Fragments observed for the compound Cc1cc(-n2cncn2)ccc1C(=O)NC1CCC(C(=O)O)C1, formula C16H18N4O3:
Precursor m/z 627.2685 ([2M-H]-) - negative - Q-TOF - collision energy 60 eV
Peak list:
Major [> 30 %]: 313.132 [C16H17N4O3-],158.072 [C9H8N3-]
Minor [≤ 5 %]: 131.060,111.048
CCS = 241.2
